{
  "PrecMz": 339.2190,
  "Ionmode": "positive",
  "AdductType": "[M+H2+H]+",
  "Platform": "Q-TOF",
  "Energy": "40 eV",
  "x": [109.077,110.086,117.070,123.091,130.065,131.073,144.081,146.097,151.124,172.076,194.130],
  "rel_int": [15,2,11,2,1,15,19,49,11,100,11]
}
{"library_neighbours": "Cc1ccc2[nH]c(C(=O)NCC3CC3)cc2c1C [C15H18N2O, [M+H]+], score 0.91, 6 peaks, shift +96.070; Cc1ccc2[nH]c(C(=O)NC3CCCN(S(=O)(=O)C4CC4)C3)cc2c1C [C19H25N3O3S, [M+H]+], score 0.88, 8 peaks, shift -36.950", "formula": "C20H24N4O", "precursor_ion": "C20H27N4O+", "fragments": "172.076 C11H10NO+, 146.097 C10H12N+, 144.081 C10H10N+", "smiles": "Cc1cc(C)c2cc(C(=O)N3CCCC3c3cn(C)nc3C)[nH]c2c1", "name": "2-[2-(1,3-dimethyl-1H-pyrazol-4-yl)pyrrolidine-1-carbonyl]-4,6-dimethyl-1H-indole"}
